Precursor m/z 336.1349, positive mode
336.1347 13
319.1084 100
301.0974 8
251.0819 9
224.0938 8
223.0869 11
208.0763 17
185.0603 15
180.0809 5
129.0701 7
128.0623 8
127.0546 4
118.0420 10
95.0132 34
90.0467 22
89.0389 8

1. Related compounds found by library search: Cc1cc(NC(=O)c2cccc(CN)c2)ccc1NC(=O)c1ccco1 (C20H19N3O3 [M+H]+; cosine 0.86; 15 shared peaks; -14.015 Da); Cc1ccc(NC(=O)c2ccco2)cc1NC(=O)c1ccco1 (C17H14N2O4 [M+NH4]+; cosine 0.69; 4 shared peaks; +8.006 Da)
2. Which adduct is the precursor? [M+H]+
3. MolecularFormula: C19H17N3O3
4. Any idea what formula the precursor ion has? C19H18N3O3+
5. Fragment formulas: 319.1084 C19H15N2O3+, 95.0132 C5H3O2+, 90.0467 C7H6+
6. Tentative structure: NCc1cccc(C(=O)Nc2ccc(NC(=O)c3ccco3)cc2)c1
7. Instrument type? Bruker timsTOF Pro 2
8. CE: stepped 20/40/60 eV
9. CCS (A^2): 180.2
